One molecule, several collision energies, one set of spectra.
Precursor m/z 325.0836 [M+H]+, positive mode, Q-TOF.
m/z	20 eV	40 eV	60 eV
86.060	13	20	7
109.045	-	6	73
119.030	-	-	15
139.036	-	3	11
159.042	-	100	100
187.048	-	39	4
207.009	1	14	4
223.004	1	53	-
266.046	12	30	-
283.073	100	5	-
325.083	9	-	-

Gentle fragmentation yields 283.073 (C10H14F3N2O2S+) as the main ion, while stronger fragmentation makes 159.042 (C8H6F3+) the main ion.
Major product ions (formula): 283.073 C10H14F3N2O2S+; 266.046 C10H11F3NO2S+; 223.004 C8H6F3O2S+; 207.009 C8H6F3OS+; 159.042 C8H6F3+; 86.060 C4H8NO+. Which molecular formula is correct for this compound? C12H15F3N2O3S. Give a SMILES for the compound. CC(=O)NCCNS(=O)(=O)c1ccc(C)c(C(F)(F)F)c1.
